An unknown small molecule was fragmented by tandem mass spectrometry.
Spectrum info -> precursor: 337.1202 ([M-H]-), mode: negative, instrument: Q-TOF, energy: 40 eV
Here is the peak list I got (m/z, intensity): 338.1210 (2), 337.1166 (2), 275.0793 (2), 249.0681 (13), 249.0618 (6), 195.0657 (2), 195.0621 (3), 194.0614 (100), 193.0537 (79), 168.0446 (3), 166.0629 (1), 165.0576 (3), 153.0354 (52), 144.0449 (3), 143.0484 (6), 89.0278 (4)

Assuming [M-H]-, what neutral mass results? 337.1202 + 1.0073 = 338.1275 Da.
Elemental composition C19H18N2O4 (+2.4 ppm, RDBE 12), picked from 70 formulas within 10 ppm.
Working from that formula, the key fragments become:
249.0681 C15H9N2O2-, loss of C4H8O2
194.0614 C13H8NO-, loss of C6H9NO3
193.0537 C13H7NO-, loss of C6H10NO3
89.0278 C6H3N-, loss of C13H14NO4
Product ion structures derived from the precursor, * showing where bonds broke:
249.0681 *CNC(=O)c1ccc2noc(-c3ccccc3)c2c1
194.0614 *c1ccc2noc(-c3ccccc3)c2c1
193.0537 *c1ccc2noc(-c3ccccc3)c2c1
Assigned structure O=C(NCC1COCCO1)c1ccc2noc(-c3ccccc3)c2c1; molecular formula C19H18N2O4.
